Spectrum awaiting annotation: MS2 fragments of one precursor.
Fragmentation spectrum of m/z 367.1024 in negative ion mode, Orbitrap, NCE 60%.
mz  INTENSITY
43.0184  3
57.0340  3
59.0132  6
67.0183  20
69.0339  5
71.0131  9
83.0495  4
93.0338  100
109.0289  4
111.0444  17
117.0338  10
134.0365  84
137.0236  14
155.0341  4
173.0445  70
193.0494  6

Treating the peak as [M-H]- leaves a neutral of 367.1024 + 1.0073 = 368.1097 Da.
We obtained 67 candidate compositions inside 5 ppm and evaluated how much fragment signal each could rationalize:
C11H21N4O8P -0.1 ppm, 100%
C18H21FO5S +0.8 ppm, 100%
C10H17FN6O8 +1.3 ppm, 100%
C16H23F3O2S2 +1.4 ppm, 100%
C17H20O9 -2.9 ppm, 100%
Parsimony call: C17H20O9 (-2.9 ppm, RDBE 8) beats C11H21N4O8P, which covers the fragments equally but needs more heteroatom kinds.
Breaking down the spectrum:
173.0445 C7H9O5-, loss of C10H10O4
134.0365 C8H6O2-, loss of C9H13O7
111.0444 C6H7O2-, loss of C11H12O7
93.0338 C6H5O-, loss of C11H14O8
67.0183 C4H3O-, loss of C13H16O8
Fragmentation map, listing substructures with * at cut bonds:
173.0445 *C1C(O)CC(O)(C(=O)O)CC1O
134.0365 *C=Cc1ccc(O)c(O*)c1
111.0444 *Oc1cc(*)ccc1O
93.0338 *c1ccc(O)c(*)c1
Biosynthetic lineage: Shikimates and Phenylpropanoids > Phenylpropanoids (C6-C3)
These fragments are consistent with 4-Feruloylquinic acid, C17H20O9 (C(=CC(=O)OC1C(O)CC(O)(C(=O)O)CC1O)c1ccc(O)c(OC)c1).
